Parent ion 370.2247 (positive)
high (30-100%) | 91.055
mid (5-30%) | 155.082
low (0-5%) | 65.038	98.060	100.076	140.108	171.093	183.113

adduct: [M+H]+
formula: C20H27N5O2
diagnostic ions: 91.055 = benzyl/tropylium
smiles: O=C(NCc1cnn(Cc2ccccc2)c1)N1CCC(N2CCOCC2)C1
name: N-[(1-benzyl-1H-pyrazol-4-yl)methyl]-3-(morpholin-4-yl)pyrrolidine-1-carboxamide
instrument: Bruker timsTOF Pro 2
collision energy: 60 eV
ccs: 178.8
